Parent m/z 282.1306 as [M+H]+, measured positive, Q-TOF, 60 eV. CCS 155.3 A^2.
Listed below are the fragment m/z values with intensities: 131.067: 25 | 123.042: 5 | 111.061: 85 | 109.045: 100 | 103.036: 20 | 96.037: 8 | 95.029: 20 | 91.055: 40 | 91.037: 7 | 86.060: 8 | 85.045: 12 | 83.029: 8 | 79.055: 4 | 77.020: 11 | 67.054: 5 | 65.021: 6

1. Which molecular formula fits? C12H18F3NO3
2. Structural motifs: carboxylic acid, amide, trifluoromethyl
3. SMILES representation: C1CCCC(C(=O)NCC(C)C(=O)O)C1C(F)(F)F
4. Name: 2-methyl-3-{[2-(trifluoromethyl)cyclohexyl]formamido}propanoic acid
